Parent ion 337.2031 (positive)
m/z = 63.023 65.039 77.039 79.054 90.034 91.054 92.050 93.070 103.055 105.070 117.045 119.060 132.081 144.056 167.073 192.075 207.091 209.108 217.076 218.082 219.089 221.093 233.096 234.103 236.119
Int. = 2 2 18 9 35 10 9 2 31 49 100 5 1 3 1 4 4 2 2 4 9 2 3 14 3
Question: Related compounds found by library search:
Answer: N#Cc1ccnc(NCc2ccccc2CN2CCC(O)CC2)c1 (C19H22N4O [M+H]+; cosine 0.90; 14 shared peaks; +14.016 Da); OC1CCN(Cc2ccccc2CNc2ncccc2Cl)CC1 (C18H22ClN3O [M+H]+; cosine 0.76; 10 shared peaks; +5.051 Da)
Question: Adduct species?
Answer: [M+H]+
Question: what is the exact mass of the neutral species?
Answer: 336.1950
Question: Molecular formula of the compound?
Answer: C20H24N4O
Question: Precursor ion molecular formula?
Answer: C20H25N4O+
Question: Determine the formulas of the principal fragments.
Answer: 117.045 C7H5N2+, 105.070 C8H9+, 90.034 C6H4N+
Question: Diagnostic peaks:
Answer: 91.054 = benzyl/tropylium; 77.039 = phenyl
Question: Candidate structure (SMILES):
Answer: Cc1ccc(C#N)c(NCc2ccccc2CN2CCCC2CO)n1
Question: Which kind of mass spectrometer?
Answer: Bruker timsTOF Pro 2
Question: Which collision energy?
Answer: 60 eV
Question: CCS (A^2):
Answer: 176.6
